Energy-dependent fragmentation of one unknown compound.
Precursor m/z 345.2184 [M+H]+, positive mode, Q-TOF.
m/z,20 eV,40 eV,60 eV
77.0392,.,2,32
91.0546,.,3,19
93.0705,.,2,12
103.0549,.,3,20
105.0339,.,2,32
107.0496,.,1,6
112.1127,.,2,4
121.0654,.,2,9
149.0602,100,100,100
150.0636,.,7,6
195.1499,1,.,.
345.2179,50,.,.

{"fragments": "149.0602 C9H9O2+, 105.0339 C7H5O+, 103.0549 C8H7+, 93.0705 C7H9+, 91.0546 C7H7+, 77.0392 C6H5+", "formula": "C20H28N2O3", "smiles": "CCC1CN(C(=O)C2CC2)CCC1NCc1cccc2c1OCCO2"}
